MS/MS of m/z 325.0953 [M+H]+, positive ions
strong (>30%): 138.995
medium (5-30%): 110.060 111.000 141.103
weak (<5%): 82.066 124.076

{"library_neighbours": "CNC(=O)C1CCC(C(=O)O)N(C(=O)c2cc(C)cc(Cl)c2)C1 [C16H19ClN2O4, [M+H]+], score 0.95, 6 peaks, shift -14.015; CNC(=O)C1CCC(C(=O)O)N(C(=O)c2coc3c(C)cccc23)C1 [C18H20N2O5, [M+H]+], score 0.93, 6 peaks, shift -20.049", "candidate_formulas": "C15H17ClN2O4 (+1.0 ppm), C11H21ClF3O3P (+3.5 ppm), C12H21ClN2O4S (-9.4 ppm); 73 CHNOPSFCl formulas within 10 ppm", "formula": "C15H17ClN2O4", "fragments": "141.103 C7H13N2O+; 138.995 C7H4ClO+; 111.000 C6H4Cl+; 110.060 C6H8NO+; 82.066 C5H8N+", "smiles": "c1(Cl)ccc(C(=O)N2CC(C(=O)NC)CCC2C(=O)O)cc1", "instrument": "Bruker timsTOF Pro 2", "collision_energy": "40 eV", "ccs": "169.7"}
